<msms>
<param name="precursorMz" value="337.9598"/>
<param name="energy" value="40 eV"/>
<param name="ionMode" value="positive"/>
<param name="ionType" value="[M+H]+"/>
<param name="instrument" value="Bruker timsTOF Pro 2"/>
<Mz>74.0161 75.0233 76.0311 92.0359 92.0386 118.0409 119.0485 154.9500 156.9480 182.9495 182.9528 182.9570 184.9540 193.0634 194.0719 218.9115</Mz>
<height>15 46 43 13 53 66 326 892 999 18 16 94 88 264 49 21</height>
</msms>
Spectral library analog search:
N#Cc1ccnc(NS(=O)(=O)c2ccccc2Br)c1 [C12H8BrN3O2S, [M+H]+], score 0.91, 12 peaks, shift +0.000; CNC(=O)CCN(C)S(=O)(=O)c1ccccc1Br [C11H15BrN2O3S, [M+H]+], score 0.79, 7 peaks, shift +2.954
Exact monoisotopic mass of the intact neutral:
336.9521
What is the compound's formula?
C12H8BrN3O2S
Structural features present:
nitrile; sulfonamide; benzene ring; pyridine; aryl bromide
Putative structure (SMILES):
N#Cc1cccnc1NS(=O)(=O)c1ccccc1Br
